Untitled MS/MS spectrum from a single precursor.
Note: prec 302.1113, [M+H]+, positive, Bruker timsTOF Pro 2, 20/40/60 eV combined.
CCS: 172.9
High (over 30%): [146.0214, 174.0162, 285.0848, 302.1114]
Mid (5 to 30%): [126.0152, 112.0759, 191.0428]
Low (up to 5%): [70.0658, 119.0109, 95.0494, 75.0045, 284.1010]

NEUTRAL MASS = 301.1038
FRAGMENTS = 285.0848 C13H12F3N2O2+, 174.0162 C7H3F3NO+, 146.0214 C6H3F3N+
FORMULA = C13H14F3N3O2
RDBE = 7
GROUPS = amide; lactam; pyridine; trifluoromethyl
SMILES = CC1NC(=O)CCC1NC(=O)c1cncc(C(F)(F)F)c1
